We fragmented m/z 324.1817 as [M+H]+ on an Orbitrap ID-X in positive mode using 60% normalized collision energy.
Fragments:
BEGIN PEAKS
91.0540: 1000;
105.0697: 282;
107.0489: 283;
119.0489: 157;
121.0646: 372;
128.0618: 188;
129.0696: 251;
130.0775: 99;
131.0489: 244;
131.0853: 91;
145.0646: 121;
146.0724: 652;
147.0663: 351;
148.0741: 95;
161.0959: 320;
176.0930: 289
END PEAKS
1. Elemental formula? C18H21N5O
2. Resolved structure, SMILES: COc1cccc(C2CCCN2c2nc(C)nc3c2cnn3C)c1
